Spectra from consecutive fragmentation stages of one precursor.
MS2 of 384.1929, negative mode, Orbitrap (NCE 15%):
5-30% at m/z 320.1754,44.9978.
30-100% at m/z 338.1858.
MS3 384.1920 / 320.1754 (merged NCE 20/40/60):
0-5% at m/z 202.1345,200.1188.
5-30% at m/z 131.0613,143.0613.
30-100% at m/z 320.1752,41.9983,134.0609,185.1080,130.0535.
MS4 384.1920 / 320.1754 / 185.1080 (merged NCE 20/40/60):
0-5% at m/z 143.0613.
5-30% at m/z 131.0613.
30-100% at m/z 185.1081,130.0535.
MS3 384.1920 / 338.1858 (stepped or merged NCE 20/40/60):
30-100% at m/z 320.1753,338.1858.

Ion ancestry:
C21H26N3O4-, minus CH4O3 gives C20H22N3O-, minus C8H9NO gives C12H13N2-
C21H26N3O4-, minus CH2O2 gives C20H24N3O2-
Which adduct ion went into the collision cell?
[M+HCOO]-
Formula:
C20H25N3O2
Assigned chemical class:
Benzene and substituted derivatives / Anilides
Enter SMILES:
Cc1ccc(C(=O)NCCCCCC(=O)Nc2ccccc2N)cc1
